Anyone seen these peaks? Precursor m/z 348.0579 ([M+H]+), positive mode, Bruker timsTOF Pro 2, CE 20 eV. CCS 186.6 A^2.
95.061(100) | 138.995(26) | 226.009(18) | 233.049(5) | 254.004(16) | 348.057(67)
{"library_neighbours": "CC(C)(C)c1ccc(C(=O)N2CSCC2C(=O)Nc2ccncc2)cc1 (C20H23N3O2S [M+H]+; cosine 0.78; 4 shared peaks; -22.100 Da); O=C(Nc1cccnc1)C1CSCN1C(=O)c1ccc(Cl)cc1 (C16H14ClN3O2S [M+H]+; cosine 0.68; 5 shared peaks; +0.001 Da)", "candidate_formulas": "C11H17ClF3N3S2 (+0.5 ppm), C16H14ClN3O2S (+3.2 ppm), C9H13F3N3O6P (+3.5 ppm), C12H14ClN3O7 (-4.0 ppm), C9H11ClFN9OS (+7.6 ppm); 110 CHNOPSFCl formulas within 10 ppm", "formula": "C16H14ClN3O2S", "fragments": "226.009 C10H9ClNOS+; 138.995 C7H4ClO+; 95.061 C5H7N2+", "smiles": "O=C(Nc1ccncc1)C1CSCN1C(=O)c1ccc(Cl)cc1", "name": "3-(4-chlorobenzoyl)-N-(pyridin-4-yl)-1,3-thiazolidine-4-carboxamide"}
